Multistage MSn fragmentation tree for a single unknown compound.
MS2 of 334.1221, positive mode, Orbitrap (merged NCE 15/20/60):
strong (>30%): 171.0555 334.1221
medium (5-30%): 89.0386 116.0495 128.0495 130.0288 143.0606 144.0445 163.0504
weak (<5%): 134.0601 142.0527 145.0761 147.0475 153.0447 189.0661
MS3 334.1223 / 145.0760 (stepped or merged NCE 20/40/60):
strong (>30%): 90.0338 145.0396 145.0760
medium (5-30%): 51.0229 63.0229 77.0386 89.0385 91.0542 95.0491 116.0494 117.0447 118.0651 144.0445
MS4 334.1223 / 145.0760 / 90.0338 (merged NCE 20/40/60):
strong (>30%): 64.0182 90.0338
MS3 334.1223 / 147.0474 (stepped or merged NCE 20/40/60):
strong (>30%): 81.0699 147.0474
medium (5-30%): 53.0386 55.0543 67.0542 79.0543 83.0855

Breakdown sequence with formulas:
C16H20N3O3S+, minus C7H11NO3S gives C9H9N2+, minus C3H5N gives C6H4N+
C16H20N3O3S+, minus C10H9N3O gives C6H11O2S+
Adduct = [M+H]+
Formula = C16H19N3O3S
Smiles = O=C(NCC1CCCS(=O)(=O)C1)c1ccnn1-c1ccccc1
